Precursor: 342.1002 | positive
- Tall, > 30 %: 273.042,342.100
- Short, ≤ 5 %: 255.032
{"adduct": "[M+H]+", "candidate_formulas": "C18H16ClN3O2 (-0.5 ppm), C9H18ClFN7O2P (-0.9 ppm), C15H19NO6S (-1.1 ppm); 35 CHNOPSFCl formulas within 5 ppm", "formula": "C18H16ClN3O2", "rdbe": "12", "smiles": "c1(-c2c(C(=O)N3CCOCC3)nc3ccccn23)ccc(Cl)cc1", "name": "4-[3-(4-CHLOROPHENYL)IMIDAZO[1,2-A]PYRIDINE-2-CARBONYL]MORPHOLINE", "instrument": "Orbitrap ID-X", "collision_energy": "NCE 20"}
